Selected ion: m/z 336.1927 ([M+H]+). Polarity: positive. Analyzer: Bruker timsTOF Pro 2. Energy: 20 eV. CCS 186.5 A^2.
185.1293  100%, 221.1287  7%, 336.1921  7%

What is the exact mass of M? 335.1845. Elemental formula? C17H25N3O4. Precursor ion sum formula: C17H26N3O4+. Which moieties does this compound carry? amide; methoxy; tertiary amine; benzene ring; morpholine. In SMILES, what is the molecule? COc1cccc(NC(=O)C(C)N(C)CC(=O)N2CCOCC2)c1.
